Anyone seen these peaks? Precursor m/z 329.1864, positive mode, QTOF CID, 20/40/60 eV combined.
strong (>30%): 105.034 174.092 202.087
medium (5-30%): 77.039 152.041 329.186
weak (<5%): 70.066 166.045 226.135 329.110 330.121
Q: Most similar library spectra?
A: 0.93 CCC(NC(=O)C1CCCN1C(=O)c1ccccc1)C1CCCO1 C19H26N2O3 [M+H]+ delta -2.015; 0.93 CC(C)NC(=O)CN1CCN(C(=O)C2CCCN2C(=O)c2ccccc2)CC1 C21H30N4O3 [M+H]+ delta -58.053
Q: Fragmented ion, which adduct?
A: [M+H-NH3]+
Q: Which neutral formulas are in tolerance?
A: C19H27N3O3 (+1.2 ppm), C14H30F3N3OS (-1.4 ppm), C12H24FN9O2 (+5.7 ppm), C17H26F3N3O (+8.3 ppm), C14H25F2N7O (-9.2 ppm); 27 CHNOPSFCl formulas within 10 ppm
Q: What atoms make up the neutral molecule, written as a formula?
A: C19H27N3O3
Q: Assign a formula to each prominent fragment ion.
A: 202.087 C12H12NO2+; 174.092 C11H12NO+; 105.034 C7H5O+; 77.039 C6H5+
Q: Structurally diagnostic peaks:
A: 105.034 = benzoyl, 77.039 = phenyl
Q: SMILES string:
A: NC(=O)C1(O)CCN(Cc2cccc(C(=O)N3CCCCC3)c2)CC1
Q: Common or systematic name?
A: 4-hydroxy-1-{[3-(piperidine-1-carbonyl)phenyl]methyl}piperidine-4-carboxamide
